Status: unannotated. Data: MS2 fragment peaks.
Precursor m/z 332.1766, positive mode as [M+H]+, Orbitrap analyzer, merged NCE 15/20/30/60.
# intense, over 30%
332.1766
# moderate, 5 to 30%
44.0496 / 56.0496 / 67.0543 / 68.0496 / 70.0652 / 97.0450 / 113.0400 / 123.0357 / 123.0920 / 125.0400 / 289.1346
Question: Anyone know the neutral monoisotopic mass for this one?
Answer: 331.1696
Question: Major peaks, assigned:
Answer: 125.0400 C7H6FO+; 123.0920 C7H11N2+; 97.0450 C6H6F+; 70.0652 C4H8N+; 68.0496 C4H6N+; 67.0543 C5H7+; 56.0496 C3H6N+; 44.0496 C2H6N+
Question: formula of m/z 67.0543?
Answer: C5H7+
Question: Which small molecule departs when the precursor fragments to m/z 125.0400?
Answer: C11H17N3O
Question: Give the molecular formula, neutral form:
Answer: C18H22FN3O2
Question: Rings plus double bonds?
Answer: 9
Question: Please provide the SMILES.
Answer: C1CN(C2CCC(C#N)C2)CCN1C(=O)COc1ccc(F)cc1
